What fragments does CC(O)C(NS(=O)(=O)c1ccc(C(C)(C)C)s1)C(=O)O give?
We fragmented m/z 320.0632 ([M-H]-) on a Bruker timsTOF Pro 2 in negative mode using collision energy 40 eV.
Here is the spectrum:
>30%: 139.060
5-30%: 140.057, 139.055
Ion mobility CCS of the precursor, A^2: 171.7
